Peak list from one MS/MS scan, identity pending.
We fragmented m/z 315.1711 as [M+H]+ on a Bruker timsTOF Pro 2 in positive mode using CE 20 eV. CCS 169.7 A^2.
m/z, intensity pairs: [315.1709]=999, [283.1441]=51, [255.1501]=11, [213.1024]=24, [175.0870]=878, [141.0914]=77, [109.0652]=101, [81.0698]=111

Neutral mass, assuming [M+H]+: 315.1711 - 1.0073 = 314.1638 Da.
Note: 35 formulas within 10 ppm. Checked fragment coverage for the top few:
C18H22N2O3 +2.5 ppm, 100%
C12H23N6O2P +5.8 ppm, 100%
C11H19FN8O2 +7.4 ppm, 100%
Tied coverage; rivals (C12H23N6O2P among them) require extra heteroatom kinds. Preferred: C18H22N2O3, +2.5 ppm, RDBE 9.
Observed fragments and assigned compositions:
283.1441 C17H19N2O2+, loss of methanol (CH4O)
175.0870 C10H11N2O+, loss of C8H12O2
141.0914 C8H13O2+, loss of C10H10N2O
109.0652 C7H9O+, loss of C11H14N2O2
81.0698 C6H9+, loss of C12H14N2O3
So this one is methyl 4-{[3-(4-methyl-1,3-oxazol-2-yl)phenyl]amino}cyclohexane-1-carboxylate, C18H22N2O3, with SMILES C1(Nc2cccc(-c3nc(C)co3)c2)CCC(C(=O)OC)CC1.
Isomeric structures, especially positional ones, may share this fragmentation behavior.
